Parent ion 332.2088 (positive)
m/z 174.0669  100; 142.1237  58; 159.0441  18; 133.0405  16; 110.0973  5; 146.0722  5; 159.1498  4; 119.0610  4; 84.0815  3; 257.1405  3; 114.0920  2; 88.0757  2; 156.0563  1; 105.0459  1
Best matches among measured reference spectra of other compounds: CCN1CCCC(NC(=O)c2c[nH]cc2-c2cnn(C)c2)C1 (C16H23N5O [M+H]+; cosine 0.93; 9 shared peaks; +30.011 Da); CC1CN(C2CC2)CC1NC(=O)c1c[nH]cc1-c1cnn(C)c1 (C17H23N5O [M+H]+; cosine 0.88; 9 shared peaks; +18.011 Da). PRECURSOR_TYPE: [M+H]+. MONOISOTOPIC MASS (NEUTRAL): 331.2008. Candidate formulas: C12H28F3N5S (-0.7 ppm), C17H25N5O2 (+2.1 ppm), C16H30ClN3O2 (-3.4 ppm), C14H29N5O2S (-8.1 ppm), C12H23F2N9 (-8.8 ppm); 16 CHNOPSFCl formulas within 10 ppm. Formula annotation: C17H25N5O2. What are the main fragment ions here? 174.0669 C9H8N3O+; 142.1237 C8H16NO+; 133.0405 C7H5N2O+. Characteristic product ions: 84.0815 = tetrahydropyridinium (piperidine type). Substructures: amide, methoxy, tertiary amine, piperidine, pyrazole. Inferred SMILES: n1cc(-c2c[nH]cc2C(=O)NC2CCCN(CCOC)C2)cn1C. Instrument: Bruker timsTOF Pro 2. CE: 40 eV. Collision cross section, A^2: 184.2.
